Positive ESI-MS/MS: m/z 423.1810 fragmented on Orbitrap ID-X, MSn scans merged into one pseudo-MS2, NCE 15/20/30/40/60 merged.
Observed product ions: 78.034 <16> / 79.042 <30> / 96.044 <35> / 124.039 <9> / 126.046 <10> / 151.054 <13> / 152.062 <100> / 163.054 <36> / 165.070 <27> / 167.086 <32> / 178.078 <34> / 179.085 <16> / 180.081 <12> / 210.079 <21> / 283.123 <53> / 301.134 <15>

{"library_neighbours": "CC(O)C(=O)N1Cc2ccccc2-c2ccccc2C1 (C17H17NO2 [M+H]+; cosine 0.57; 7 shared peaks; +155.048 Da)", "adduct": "[M+H]+", "formula": "C26H22N4O2", "fragments": "301.134 C20H17N2O+; 283.123 C20H15N2+; 210.079 C13H10N2O+; 179.085 C14H11+; 178.078 C14H10+; 79.042 C5H5N+; 78.034 C5H4N+", "name": "N,N'-((1S,2S)-1,2-Diphenylethane-1,2-diyl)dipicolinamide", "smiles": "O=C(NC(c1ccccc1)C(NC(=O)c1ccccn1)c1ccccc1)c1ccccn1"}
